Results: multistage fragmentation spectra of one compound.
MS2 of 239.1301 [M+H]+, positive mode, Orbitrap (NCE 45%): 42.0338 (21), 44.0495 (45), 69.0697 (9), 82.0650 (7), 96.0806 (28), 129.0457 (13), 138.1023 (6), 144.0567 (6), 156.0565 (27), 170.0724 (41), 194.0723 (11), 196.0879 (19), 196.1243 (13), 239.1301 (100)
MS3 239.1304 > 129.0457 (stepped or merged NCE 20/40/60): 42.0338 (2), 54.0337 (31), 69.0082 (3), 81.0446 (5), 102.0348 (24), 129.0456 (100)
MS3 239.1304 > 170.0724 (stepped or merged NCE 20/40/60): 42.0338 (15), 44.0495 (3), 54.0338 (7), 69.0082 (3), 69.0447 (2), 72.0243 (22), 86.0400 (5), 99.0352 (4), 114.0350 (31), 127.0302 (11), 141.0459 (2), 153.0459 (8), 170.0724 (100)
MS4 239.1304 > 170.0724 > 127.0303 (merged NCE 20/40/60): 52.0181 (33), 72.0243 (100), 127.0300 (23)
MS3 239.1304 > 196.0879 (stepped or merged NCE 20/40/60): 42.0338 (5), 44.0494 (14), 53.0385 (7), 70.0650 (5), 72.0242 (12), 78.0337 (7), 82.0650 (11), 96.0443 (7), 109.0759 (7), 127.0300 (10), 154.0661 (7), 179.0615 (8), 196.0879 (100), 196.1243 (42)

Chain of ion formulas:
C11H16FN4O+ -(C6H10N2)-> C5H6FN2O+
C11H16FN4O+ -(C4H7N)-> C7H9FN3O+ -(C2H5N)-> C5H4FN2O+
C11H16FN4O+ -(C2H5N)-> C9H11FN3O+
FORMULA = C11H15FN4O
SMILES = Cc1nc(N2CC3CNCC3C2)[nH]c(=O)c1F
